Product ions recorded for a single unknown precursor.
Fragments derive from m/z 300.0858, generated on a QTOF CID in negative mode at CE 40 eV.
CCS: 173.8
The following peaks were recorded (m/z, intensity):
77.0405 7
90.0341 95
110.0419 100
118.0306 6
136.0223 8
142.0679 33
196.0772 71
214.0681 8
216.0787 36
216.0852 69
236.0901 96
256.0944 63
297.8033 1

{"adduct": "[M-H]-", "formula": "C14H14F3NO3", "smiles": "FC1(F)CCC(C(=O)Nc2ccc(F)c(C(=O)O)c2)CC1", "name": "5-(4,4-difluorocyclohexaneamido)-2-fluorobenzoic acid"}
